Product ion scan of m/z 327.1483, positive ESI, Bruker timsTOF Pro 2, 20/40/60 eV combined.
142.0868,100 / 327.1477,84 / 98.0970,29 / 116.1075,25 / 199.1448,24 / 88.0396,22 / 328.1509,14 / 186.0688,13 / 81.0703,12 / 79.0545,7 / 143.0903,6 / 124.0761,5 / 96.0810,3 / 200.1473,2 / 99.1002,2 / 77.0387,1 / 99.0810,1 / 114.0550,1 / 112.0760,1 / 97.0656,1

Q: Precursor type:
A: [M+H]+
Q: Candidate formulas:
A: C12H16F2N8O (-1.5 ppm), C16H23ClN2O3 (+4.0 ppm), C10H24ClN6O2P (+7.2 ppm); 43 CHNOPSFCl formulas within 10 ppm
Q: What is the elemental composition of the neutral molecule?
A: C16H23ClN2O3
Q: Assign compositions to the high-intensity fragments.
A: 199.1448 C10H19N2O2+; 186.0688 C9H13ClNO+; 142.0868 C7H12NO2+; 124.0761 C7H10NO+; 116.1075 C6H14NO+; 98.0970 C6H12N+; 81.0703 C6H9+; 79.0545 C6H7+
Q: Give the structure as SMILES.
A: C(C)(CNC(=O)N1CCCC(CO)C1)Oc1ccc(Cl)cc1
